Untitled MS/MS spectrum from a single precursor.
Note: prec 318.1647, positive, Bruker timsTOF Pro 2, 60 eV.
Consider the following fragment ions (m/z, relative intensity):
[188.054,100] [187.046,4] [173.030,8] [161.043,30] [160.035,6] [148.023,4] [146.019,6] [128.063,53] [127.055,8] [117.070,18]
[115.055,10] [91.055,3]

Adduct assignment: [M+H]+. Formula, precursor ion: C17H24N3OS+. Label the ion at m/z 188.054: C11H10NS+. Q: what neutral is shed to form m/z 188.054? C6H14N2O. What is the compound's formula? C17H23N3OS. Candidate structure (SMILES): Cc1ncsc1-c1ccc(CNC(C)(C)C(=O)N(C)C)cc1.
